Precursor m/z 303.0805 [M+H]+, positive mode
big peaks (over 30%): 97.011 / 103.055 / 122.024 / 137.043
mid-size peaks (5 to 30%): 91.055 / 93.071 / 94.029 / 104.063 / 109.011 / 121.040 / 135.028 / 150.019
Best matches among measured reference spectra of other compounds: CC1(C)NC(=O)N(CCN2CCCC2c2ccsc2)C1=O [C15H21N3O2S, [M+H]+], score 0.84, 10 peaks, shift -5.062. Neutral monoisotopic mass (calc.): 302.0725. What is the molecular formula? C15H14N2O3S. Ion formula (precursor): C15H15N2O3S+. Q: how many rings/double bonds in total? 10. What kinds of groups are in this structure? carboxylic acid; amide; pyridine; pyrrolidine; thiophene. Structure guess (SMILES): O=C(O)c1cccc(C(=O)N2CCCC2c2cccs2)n1. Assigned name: 6-[2-(thiophen-2-yl)pyrrolidine-1-carbonyl]pyridine-2-carboxylic acid. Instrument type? Bruker timsTOF Pro 2. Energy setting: 40 eV.
